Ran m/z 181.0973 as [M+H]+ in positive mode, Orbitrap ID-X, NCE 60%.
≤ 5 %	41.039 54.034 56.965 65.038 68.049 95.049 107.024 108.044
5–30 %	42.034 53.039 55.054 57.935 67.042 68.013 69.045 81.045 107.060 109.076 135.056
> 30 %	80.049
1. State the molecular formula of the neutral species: C9H12N2O2
2. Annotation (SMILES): CCn1cc(C(=O)O)c(C2CC2)n1
